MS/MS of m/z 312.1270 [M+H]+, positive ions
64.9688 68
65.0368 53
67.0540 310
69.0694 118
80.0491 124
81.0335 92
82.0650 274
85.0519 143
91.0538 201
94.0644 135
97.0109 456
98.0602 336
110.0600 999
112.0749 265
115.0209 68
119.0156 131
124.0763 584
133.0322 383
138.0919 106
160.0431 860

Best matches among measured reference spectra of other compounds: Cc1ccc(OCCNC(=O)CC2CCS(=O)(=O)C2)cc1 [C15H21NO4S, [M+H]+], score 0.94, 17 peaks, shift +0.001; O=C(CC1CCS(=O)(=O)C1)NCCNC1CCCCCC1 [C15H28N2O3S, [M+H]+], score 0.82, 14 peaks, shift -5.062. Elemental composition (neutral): C15H21NO4S. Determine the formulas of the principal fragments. 160.0431 C6H10NO2S+, 133.0322 C5H9O2S+, 124.0763 C7H10NO+, 112.0749 C6H10NO+, 110.0600 C6H8NO+, 98.0602 C5H8NO+, 82.0650 C5H8N+, 67.0540 C5H7+. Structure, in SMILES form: C1C(CC(=O)NCCOc2cccc(C)c2)CCS1(=O)=O. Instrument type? Bruker timsTOF Pro 2. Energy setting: 60 eV. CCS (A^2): 175.1.
